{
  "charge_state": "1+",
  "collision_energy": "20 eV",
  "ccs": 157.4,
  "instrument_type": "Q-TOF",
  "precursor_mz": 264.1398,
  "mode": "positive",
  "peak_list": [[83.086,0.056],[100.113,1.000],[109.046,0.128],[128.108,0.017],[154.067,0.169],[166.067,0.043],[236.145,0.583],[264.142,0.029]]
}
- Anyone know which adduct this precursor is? [M+H-H2O]+
- Exact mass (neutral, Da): 281.1427
- Formulas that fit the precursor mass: C8H20FN7OS (-1.1 ppm), C15H20FNO3 (+1.3 ppm), C13H17F2N5 (-7.5 ppm); 17 CHNOPSFCl formulas within 10 ppm
- Assigned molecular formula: C15H20FNO3
- Major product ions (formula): 236.145 C14H19FNO+, 154.067 C8H9FNO+, 109.046 C7H6F+, 100.113 C6H14N+, 83.086 C6H11+
- Class-specific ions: 109.046 = fluorobenzyl
- Which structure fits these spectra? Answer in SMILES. CCC(CC)(CNC(=O)Cc1ccccc1F)C(=O)O
